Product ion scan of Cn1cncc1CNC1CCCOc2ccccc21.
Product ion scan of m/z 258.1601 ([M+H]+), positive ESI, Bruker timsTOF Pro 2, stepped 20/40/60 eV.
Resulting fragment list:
83.0611, 37
91.0548, 15
107.0498, 9
112.0877, 14
119.0856, 5
132.0574, 4
147.0811, 29
258.1608, 100
